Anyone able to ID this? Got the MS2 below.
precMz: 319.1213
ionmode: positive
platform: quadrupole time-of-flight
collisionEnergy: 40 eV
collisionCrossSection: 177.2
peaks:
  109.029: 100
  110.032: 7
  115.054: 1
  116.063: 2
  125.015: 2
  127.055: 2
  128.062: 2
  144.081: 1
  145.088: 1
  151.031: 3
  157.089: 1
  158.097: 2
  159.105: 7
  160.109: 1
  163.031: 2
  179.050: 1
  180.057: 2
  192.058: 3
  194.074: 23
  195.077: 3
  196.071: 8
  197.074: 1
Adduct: [M+H]+
Formula: C17H19ClN2O2
Smiles: Cc1occc1C(=O)NC1CCN(C)C1c1ccc(Cl)cc1
